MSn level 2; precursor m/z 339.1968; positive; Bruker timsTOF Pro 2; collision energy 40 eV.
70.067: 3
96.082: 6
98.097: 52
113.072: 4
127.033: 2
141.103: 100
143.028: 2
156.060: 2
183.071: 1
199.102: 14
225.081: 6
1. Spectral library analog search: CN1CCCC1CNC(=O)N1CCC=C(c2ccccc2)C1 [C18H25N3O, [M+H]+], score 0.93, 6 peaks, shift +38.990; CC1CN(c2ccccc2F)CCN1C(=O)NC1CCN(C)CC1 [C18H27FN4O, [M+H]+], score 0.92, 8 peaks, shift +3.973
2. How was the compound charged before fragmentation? [M+H]+
3. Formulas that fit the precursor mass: C16H32Cl2N2O (+1.0 ppm), C15H26N6OS (+1.9 ppm), C14H28ClFN4O2 (+3.1 ppm), C11H26N6O6 (-5.5 ppm); 32 CHNOPSFCl formulas within 10 ppm
4. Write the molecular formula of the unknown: C15H26N6OS
5. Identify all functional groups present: tertiary amine; urea; piperidine; piperazine
6. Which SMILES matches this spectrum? CCc1nsc(N2CCN(C(=O)NC3CCN(C)CC3)CC2)n1
